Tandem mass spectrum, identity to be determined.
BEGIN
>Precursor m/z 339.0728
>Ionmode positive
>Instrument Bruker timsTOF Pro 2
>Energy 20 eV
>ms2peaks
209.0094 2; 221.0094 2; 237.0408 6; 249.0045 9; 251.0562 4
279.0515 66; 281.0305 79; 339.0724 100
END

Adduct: [M+H]+
Formula: C13H14ClF3N2O3
Smiles: C1(C)CN(c2ncc(C(F)(F)F)cc2Cl)CC(C(=O)OC)O1
